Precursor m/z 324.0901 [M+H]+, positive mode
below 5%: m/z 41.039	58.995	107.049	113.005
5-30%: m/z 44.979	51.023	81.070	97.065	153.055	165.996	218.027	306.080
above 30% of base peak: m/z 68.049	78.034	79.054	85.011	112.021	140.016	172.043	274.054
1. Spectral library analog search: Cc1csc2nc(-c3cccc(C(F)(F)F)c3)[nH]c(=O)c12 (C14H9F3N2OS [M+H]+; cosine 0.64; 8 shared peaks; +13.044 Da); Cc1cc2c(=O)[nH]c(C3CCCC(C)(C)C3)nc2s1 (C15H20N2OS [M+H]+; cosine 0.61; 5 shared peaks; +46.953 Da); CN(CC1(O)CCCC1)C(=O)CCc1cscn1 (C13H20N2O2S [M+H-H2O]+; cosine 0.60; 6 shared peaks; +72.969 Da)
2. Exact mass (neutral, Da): 323.0827
3. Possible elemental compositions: C15H17NO5S (+0.2 ppm), C7H19ClFN5O4S (-0.6 ppm), C15H15ClFN3O2 (-2.7 ppm); 34 CHNOPSFCl formulas within 5 ppm
4. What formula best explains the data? C15H17NO5S
5. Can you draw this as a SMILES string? COC(=O)c1cc(C)sc1NC(=O)C1CC=CCC1C(=O)O
6. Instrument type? Orbitrap ID-X, MSn scans merged into one pseudo-MS2
7. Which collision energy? NCE 15/20/40/60 merged
